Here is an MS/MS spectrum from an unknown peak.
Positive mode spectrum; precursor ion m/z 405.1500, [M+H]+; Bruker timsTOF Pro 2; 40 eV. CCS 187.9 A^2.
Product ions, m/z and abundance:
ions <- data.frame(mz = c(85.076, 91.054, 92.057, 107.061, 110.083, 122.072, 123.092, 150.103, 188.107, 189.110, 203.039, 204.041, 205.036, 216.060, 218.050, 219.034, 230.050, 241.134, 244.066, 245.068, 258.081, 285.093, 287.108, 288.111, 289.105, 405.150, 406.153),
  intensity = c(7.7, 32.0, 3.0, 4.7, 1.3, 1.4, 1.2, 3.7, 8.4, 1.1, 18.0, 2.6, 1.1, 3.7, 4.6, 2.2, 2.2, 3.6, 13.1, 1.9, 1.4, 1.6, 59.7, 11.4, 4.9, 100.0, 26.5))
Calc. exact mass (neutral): 404.1419
Best-matching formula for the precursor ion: C21H21N6OS+
Assign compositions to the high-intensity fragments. 287.108 C13H15N6S+, 244.066 C11H10N5S+, 218.050 C9H8N5S+, 203.039 C9H7N4S+, 188.107 C12H14NO+, 107.061 C6H7N2+, 91.054 C7H7+, 85.076 C4H9N2+
Which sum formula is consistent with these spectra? C21H20N6OS
Functional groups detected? amide; aniline nitrogen; benzene ring; piperazine; thiophene
Annotation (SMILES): O=C(Cc1ccccc1)N1CCN(c2ccc3nnc(-c4ccsc4)n3n2)CC1
Chemical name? 2-phenyl-1-{4-[3-(thiophen-3-yl)-[1,2,4]triazolo[4,3-b]pyridazin-6-yl]piperazin-1-yl}ethan-1-one
